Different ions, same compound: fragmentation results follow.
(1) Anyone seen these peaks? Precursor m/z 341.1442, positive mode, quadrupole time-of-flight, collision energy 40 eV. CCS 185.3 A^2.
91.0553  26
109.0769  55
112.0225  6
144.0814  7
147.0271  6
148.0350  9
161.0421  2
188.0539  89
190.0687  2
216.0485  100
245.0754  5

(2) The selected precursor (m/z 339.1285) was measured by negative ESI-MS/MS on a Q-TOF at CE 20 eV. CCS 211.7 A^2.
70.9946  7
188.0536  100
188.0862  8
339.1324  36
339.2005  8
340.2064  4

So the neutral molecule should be 340.1369 from 341.1442 as [M+H]+; 340.1358 from 339.1285 as [M-H]-.
{"formula": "C18H20N4OS", "fragments": "from the [M+H]+ precursor, 216.0485 C12H10NOS+; 188.0539 C11H10NS+; 112.0225 C5H6NS+; 109.0769 C6H9N2+; 91.0553 C7H7+", "smiles": "Cc1nc(Cc2ccccc2)sc1C(=O)NCCc1ccnn1C"}
